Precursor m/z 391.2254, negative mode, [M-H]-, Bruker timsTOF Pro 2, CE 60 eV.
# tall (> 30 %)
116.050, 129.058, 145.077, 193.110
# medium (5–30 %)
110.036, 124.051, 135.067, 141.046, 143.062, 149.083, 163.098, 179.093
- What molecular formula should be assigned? C22H28N6O
- Elucidated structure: c1cc(CNC2CCCN(c3cc(N4CCOCC4)ncn3)C2)c2[nH]ccc2c1
- Identify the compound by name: N-[(1H-indol-7-yl)methyl]-1-[6-(morpholin-4-yl)pyrimidin-4-yl]piperidin-3-amine
